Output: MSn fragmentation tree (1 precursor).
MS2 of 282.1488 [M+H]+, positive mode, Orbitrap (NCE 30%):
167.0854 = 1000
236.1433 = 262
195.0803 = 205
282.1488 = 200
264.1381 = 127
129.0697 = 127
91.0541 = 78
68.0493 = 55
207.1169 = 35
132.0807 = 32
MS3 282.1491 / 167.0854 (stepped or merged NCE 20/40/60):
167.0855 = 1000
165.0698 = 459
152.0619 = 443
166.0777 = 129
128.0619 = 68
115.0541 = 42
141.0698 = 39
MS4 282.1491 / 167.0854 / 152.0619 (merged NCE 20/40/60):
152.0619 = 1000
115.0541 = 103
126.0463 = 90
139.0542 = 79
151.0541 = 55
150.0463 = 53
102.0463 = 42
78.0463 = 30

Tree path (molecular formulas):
C18H20NO2+, minus C5H9NO2 gives C13H11+, minus CH3 gives C12H8+
Question: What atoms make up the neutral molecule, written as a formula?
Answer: C18H19NO2
Question: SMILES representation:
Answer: O=C(O)C(c1ccccc1)(c1ccccc1)C1CCNC1
Question: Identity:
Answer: (S)-2,2-diphenyl-2-(pyrrolidin-3-yl)acetic acid
